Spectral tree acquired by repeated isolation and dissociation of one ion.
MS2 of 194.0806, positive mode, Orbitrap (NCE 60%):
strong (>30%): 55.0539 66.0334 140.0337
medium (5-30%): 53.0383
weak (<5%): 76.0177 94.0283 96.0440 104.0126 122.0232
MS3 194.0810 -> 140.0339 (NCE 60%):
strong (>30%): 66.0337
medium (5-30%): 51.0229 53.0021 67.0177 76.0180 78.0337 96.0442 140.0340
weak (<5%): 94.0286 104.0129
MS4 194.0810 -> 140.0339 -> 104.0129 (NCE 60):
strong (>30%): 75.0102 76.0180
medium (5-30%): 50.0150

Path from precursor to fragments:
C10H12NO3+ -(C4H6)-> C6H6NO3+ -(H4O2)-> C6H2NO+
- What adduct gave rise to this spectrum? [M+H]+
- Give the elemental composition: C10H11NO3
- In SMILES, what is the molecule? O=C(O)c1ccnc(OC2CCC2)c1
